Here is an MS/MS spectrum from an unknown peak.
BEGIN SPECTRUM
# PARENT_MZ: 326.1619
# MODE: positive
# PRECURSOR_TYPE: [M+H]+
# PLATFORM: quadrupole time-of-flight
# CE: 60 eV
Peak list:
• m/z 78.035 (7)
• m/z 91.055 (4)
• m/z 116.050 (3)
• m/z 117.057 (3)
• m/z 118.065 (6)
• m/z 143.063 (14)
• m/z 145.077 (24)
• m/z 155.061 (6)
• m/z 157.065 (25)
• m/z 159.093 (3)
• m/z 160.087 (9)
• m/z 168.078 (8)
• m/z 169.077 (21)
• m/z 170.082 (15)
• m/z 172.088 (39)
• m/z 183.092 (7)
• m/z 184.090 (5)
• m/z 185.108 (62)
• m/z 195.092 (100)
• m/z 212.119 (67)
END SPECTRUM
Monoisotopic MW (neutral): 325.1539
Major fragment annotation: 212.119 C13H14N3+; 195.092 C13H11N2+; 172.088 C10H10N3+; 169.077 C11H9N2+; 145.077 C9H9N2+
Which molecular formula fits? C17H19N5O2
Annotated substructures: alcohol; aniline nitrogen; benzene ring; pyrrolidine; pyrazole; pyrimidine
Any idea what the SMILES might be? c12ccc(C)cc1c(N1CC(O)C(Oc3cnn(C)c3)C1)ncn2
